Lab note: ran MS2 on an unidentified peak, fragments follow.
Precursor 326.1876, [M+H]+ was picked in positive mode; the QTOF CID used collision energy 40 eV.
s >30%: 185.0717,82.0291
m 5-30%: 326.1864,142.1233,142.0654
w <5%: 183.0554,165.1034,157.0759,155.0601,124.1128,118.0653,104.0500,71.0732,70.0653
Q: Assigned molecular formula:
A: C19H23N3O2
Q: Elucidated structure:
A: CC1(C)CN(C(=O)c2cnc(-c3ccccc3)nc2)CC(C)(C)O1
Q: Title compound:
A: 2,2,6,6-tetramethyl-4-(2-phenylpyrimidine-5-carbonyl)morpholine
